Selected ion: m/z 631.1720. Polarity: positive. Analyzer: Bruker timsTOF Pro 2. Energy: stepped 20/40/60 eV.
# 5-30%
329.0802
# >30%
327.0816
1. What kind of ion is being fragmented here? [2M+Na]+
2. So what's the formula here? C12H20N2O3S2
